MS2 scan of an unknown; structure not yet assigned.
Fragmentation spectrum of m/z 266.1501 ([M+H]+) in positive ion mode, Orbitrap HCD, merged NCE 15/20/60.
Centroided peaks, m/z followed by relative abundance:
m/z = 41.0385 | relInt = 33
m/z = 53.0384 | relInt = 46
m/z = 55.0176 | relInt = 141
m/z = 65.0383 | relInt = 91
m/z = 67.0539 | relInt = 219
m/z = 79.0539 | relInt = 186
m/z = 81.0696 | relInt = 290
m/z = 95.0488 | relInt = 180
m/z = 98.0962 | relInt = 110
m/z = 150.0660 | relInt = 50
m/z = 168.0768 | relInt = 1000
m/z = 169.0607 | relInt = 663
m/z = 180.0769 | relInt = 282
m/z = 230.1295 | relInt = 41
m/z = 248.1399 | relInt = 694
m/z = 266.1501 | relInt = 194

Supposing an [M+H]+ ion, M works out to 266.1501 - 1.0073 = 265.1428 Da.
5 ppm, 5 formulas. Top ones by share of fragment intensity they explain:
C13H19N3O3 +0.7 ppm, 99%
C11H21F2N3S +1.5 ppm, 41%
C8H20ClN7O +3.9 ppm, 69%
C7H20N7O2P +4.6 ppm, 39%
Most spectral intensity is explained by C13H19N3O3; it sits at +0.7 ppm with RDBE 6.
How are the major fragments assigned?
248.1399 C13H18N3O2+, loss of water (H2O)
180.0769 C8H10N3O2+, loss of C5H10O
168.0768 C7H10N3O2+, loss of C6H10O
98.0962 C6H12N+, loss of C7H8N2O3
95.0488 C6H7O+, loss of C7H13N3O2
81.0696 C6H9+, loss of C7H11N3O3
79.0539 C6H7+, loss of C7H13N3O3
67.0539 C5H7+, loss of C8H13N3O3
55.0176 C3H3O+, loss of C10H17N3O2
Structural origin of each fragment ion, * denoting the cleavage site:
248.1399 *C1CCCC1CNC(=O)c1c(C)c(C)n[nH]c1=O
180.0769 *CNC(=O)c1c(C)c(C)n[nH]c1=O
168.0768 *NC(=O)c1c(C)c(C)n[nH]c1=O
98.0962 *NCC1CCCC1*
Formula C13H19N3O3 - structure Cc1n[nH]c(=O)c(C(=O)NCC2CCCC2O)c1C.
